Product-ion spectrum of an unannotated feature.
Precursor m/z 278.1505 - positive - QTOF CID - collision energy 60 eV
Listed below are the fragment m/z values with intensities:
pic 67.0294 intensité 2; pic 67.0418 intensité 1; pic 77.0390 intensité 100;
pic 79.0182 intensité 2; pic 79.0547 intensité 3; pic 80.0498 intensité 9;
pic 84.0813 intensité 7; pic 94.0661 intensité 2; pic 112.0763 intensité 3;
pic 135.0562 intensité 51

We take [M+H]+, so the intact neutral weighs 278.1505 - 1.0073 = 277.1432 Da.
Candidate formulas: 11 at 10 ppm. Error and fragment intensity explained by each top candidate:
C14H19N3O3 +2.1 ppm, 100%
C8H20N7O2P +5.8 ppm, 100%
C12H16FN7 -6.8 ppm, 72%
Result: C14H19N3O3 (+2.1 ppm, RDBE 7). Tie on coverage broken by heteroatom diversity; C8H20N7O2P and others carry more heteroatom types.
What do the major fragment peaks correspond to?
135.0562 C7H7N2O+, loss of C7H13NO2
84.0813 C5H10N+, loss of C9H10N2O3; tetrahydropyridinium (piperidine type)
80.0498 C5H6N+, loss of C9H14N2O3
79.0547 C6H7+, loss of C8H13N3O3
77.0390 C6H5+, loss of C8H15N3O3
It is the C14H19N3O3 compound drawn as COC(=O)C1CCN(C(=O)c2cc(C3CC3)[nH]n2)CC1.
